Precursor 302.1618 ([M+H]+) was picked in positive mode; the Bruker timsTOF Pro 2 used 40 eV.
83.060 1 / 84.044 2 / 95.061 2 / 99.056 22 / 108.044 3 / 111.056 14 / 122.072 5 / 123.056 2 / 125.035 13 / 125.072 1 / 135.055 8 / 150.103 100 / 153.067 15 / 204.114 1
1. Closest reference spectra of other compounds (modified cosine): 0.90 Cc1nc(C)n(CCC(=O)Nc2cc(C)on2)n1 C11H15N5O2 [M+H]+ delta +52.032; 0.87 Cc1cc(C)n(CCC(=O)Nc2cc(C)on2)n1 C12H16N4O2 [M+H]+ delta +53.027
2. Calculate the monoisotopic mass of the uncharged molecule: 301.1539
3. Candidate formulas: C7H21ClFN9O (+1.2 ppm), C15H19N5O2 (+2.2 ppm), C10H19F4N5O (+6.5 ppm), C12H25F2NO3S (+7.3 ppm); 22 CHNOPSFCl formulas within 10 ppm
4. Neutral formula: C15H19N5O2
5. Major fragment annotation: 153.067 C7H9N2O2+; 150.103 C8H12N3+; 99.056 C4H7N2O+
6. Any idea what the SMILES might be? Cc1cc(NC(=O)CCn2nc(C3CC3)nc2C2CC2)no1
